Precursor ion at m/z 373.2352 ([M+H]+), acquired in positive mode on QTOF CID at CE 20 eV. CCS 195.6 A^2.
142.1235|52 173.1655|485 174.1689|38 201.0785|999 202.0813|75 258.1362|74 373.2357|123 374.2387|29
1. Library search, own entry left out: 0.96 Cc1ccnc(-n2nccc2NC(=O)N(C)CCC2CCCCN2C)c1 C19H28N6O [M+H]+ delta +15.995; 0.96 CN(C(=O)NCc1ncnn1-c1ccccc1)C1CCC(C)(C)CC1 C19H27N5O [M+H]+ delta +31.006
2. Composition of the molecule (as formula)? C19H28N6O2
3. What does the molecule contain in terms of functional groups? tertiary amine; urea; pyridine; morpholine; pyrazole
4. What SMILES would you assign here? Cc1ccnc(-n2nccc2NC(=O)N(C)CCN2CC(C)OC(C)C2)c1
